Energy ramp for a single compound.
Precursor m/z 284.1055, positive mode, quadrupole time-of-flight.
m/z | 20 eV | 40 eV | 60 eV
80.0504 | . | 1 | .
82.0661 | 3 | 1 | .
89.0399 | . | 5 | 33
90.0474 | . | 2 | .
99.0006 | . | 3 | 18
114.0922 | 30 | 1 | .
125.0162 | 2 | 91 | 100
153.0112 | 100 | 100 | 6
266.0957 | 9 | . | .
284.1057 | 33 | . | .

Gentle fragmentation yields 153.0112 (C8H6ClO+) as the main ion, while stronger fragmentation makes 125.0162 (C7H6Cl+) the main ion.
1. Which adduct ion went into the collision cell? [M+H]+
2. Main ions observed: 153.0112 C8H6ClO+; 125.0162 C7H6Cl+; 114.0922 C6H12NO+; 89.0399 C7H5+
3. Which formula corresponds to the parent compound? C14H18ClNO3
4. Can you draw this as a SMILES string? COC1CC(CO)N(C(=O)c2cccc(Cl)c2C)C1
